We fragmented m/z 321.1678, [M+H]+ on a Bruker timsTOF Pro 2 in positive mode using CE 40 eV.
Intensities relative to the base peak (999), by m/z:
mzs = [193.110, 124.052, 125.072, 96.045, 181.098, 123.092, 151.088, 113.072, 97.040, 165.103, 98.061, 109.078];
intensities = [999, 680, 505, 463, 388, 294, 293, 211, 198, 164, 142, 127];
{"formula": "C14H20N6O3", "smiles": "CCn1cc(OC2COCC2NC(=O)c2nnn(C)c2C)cn1", "name": "N-[(3S,4S)-4-[(1-ethyl-1H-pyrazol-4-yl)oxy]oxolan-3-yl]-1,5-dimethyl-1H-1,2,3-triazole-4-carboxamide"}
